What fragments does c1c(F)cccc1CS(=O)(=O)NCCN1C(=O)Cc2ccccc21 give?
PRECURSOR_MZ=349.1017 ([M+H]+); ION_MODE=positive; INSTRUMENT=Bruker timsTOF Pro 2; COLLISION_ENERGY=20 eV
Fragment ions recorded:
> 30 %: 109.0456 [C7H6F+]; 160.0763; 285.1403
5–30 %: 132.0823; 223.0537 [C10H11N2O2S+]; 268.1139; 349.1020 [C17H18FN2O3S+]
≤ 5 %: 175.0865 [C10H11N2O+]
Collision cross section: 175.5
